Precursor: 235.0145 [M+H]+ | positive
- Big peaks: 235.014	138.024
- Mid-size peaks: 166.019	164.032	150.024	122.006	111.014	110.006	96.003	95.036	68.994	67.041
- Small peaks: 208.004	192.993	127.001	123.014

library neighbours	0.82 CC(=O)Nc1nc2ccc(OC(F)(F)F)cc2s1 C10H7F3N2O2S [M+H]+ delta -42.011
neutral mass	234.0075
formula	C8H5F3N2OS
fragments	166.019 C7H6N2OS+, 150.024 C7H6N2S+, 138.024 C6H6N2S+
class	Benzothiazoles
smiles	c1cc2nc(N)sc2cc1OC(F)(F)F
name	riluzole
instrument	Orbitrap ID-X, MSn scans merged into one pseudo-MS2
collision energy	stepped or merged NCE 20/40/60
